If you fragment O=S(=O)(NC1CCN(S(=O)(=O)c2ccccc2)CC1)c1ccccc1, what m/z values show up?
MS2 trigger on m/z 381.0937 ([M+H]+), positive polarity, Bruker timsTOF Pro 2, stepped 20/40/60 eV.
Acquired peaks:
strong (>30%): 77.0387 141.0011 170.0276 224.0745
medium (5-30%): 82.0650 226.0716 381.0942
weak (<5%): 83.0729 142.9961 172.0227
CCS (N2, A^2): 179.2
